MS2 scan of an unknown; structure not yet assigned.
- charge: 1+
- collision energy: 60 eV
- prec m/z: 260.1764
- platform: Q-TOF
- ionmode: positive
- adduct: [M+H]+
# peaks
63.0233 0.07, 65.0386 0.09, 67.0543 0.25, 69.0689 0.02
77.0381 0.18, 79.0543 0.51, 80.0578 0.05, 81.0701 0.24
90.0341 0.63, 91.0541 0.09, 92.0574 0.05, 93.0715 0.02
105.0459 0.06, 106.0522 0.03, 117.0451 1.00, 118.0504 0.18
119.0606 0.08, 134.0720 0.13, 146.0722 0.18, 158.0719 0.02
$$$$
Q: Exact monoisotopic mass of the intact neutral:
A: 259.1685
Q: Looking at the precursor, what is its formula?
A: C15H22N3O+
Q: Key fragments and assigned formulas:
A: 146.0722 C8H8N3+; 134.0720 C7H8N3+; 117.0451 C7H5N2+; 90.0341 C6H4N+; 81.0701 C6H9+; 79.0543 C6H7+; 77.0381 C6H5+; 67.0543 C5H7+
Q: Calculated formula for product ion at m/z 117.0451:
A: C7H5N2+
Q: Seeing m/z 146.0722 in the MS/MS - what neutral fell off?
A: C7H14O
Q: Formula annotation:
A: C15H21N3O
Q: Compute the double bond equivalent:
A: 7
Q: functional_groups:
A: aniline nitrogen; nitrile; pyridine
Q: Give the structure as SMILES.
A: Cc1nc(NCC2CCOC(C)(C)C2)ccc1C#N
Q: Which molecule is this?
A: 6-{[(2,2-dimethyloxan-4-yl)methyl]amino}-2-methylpyridine-3-carbonitrile
